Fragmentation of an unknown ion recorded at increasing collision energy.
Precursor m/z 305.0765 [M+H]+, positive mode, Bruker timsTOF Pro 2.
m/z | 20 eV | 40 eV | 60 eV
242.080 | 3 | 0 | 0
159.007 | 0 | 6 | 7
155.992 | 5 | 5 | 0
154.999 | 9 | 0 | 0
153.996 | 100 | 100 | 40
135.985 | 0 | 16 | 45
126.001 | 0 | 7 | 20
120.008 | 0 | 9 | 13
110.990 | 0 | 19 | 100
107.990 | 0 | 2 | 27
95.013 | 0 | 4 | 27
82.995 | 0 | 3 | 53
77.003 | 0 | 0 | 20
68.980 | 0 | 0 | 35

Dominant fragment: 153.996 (C6H4NO2S+) at low energy, 110.990 (C5H3OS+) at high energy.
Q: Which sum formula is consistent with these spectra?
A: C15H13FN2O2S
Q: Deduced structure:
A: NC(=O)c1csc(C(=O)NC2(c3cccc(F)c3)CC2)c1
